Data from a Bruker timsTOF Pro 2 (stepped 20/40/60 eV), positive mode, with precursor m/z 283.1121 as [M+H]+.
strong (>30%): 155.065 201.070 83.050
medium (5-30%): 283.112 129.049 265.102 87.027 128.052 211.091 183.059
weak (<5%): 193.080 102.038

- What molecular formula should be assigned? C13H18N2O3S
- Functional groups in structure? ester; amide; thiazole
- Inferred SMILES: Cc1nc(NC(=O)C(C)OC(=O)C2CC2C)sc1C
